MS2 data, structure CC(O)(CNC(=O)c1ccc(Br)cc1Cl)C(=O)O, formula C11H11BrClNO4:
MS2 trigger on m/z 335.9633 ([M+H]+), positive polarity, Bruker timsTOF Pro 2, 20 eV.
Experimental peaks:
# +++ (> 30 %)
216.906	289.956 [C10H10BrClNO2+]
# ++ (5–30 %)
102.054 [C4H8NO2+]
